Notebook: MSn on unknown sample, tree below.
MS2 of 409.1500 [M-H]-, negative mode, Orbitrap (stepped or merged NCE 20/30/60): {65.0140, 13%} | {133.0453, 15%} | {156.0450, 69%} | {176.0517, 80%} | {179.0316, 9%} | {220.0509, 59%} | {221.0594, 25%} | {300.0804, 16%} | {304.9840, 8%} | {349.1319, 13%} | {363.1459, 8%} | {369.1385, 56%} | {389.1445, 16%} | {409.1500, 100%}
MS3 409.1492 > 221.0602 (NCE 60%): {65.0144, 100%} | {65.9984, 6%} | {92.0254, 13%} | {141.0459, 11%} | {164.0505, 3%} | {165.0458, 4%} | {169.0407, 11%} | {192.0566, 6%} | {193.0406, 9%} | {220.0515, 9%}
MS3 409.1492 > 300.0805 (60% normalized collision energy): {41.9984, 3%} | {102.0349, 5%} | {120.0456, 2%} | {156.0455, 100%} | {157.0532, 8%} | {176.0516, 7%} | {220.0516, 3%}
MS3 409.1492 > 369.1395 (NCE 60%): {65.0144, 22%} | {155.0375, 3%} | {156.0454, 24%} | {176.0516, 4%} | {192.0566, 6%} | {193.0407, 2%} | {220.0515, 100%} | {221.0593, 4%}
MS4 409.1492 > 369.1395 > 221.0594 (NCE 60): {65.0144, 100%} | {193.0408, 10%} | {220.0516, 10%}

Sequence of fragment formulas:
C19H20F3N4O3- -(F2H2)-> C19H18FN4O3- -(C6H11FNO2)-> C13H7N3O-
formula	C19H21F3N4O3
smiles	O=C(Nc1ccn(CC(=O)N2CCOCC2)n1)c1ccccc1CCC(F)(F)F
